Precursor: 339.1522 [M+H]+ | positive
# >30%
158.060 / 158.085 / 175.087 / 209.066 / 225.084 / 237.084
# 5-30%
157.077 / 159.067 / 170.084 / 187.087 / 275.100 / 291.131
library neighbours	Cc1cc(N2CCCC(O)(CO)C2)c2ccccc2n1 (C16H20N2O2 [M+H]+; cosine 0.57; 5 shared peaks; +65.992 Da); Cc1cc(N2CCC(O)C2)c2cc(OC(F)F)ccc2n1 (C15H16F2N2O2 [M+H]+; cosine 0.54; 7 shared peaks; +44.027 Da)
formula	C17H20F2N2O3
precursor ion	C17H21F2N2O3+
fragments	237.084 C12H11F2N2O+, 225.084 C11H11F2N2O+, 209.066 C11H9F2NO+
smiles	Cc1cc(NCC2(O)CCOCC2)c2cc(OC(F)F)ccc2n1
instrument	Bruker timsTOF Pro 2
collision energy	60 eV
ccs	179.2
